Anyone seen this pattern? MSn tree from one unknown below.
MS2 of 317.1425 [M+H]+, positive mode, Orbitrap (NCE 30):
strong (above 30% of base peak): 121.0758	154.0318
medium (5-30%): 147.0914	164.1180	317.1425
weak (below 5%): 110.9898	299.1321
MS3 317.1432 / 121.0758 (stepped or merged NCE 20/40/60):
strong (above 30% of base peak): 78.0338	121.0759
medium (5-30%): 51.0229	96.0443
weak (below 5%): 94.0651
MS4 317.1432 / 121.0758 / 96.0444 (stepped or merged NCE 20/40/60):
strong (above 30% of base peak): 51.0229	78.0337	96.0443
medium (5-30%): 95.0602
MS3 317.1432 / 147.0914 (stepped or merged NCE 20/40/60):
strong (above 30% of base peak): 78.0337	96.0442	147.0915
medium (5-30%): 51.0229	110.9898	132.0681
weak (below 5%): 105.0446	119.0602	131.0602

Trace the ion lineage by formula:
C16H21N4OS+, minus C9H12N2OS gives C7H9N2+
C16H21N4OS+, minus C7H10N2OS gives C9H11N2+
{"formula": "C16H20N4OS", "smiles": "O=C(NCCN1CCN(c2ccccn2)CC1)c1cccs1"}
